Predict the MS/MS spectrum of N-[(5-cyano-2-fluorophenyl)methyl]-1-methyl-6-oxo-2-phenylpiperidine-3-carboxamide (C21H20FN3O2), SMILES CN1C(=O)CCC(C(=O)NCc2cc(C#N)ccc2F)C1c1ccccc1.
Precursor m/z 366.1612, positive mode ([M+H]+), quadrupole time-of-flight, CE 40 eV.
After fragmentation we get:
239.098|8, 190.123|16, 188.106|14 "C12H14NO+", 185.060|30 "C12H9O2+", 157.065|42, 143.049|100 "C10H7O+", 134.040|40 "C8H5FN+", 133.102|3 "C10H13+", 131.086|14 "C10H11+", 129.070|20 "C10H9+", 120.081|19 "C8H10N+", 117.070|42, 115.055|5, 91.055|33 "C7H7+"
Ion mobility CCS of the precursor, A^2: 180.5
